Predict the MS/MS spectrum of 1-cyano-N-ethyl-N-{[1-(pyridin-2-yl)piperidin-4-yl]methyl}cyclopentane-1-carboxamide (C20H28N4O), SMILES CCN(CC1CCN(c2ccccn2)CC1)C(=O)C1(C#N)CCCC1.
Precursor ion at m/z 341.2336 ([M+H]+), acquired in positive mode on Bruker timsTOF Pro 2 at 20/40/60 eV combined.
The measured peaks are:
> 78.0342 8 <C5H4N+>
> 94.0658 2 <C6H8N+>
> 95.0610 4 <C5H7N2+>
> 107.0612 29 <C6H7N2+>
> 119.0613 5 <C7H7N2+>
> 121.0769 22 <C7H9N2+>
> 133.0768 5 <C8H9N2+>
> 145.0768 3 <C9H9N2+>
> 146.0841 3 <C9H10N2+>
> 147.0925 8 <C9H11N2+>
> 161.1079 2 <C10H13N2+>
> 173.1081 6 <C11H13N2+>
> 175.1238 63 <C11H15N2+>
> 341.2343 100 <C20H29N4O+>
Ion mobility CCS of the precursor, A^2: 181.7
